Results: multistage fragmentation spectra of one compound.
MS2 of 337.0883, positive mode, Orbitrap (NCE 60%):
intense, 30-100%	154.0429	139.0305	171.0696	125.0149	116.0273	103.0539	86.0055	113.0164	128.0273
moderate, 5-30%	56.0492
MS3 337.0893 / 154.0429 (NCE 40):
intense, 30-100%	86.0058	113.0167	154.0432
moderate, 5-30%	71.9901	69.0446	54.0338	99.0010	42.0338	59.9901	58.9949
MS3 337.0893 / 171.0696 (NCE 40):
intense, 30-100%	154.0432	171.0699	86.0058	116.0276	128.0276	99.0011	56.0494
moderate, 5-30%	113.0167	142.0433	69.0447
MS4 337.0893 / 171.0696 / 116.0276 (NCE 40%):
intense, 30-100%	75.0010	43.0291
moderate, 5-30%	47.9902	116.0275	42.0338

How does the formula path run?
C15H18ClN4OS+, minus C9H10ClNO gives C6H8N3S+
C15H18ClN4OS+, minus C9H7ClO gives C6H11N4S+, minus C3H5N gives C3H6N3S+
Q: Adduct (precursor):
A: [M+H]+
Q: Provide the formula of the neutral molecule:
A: C15H17ClN4OS
Q: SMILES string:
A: Cc1nnc(N2CC(NC(=O)CCc3cccc(Cl)c3)C2)s1
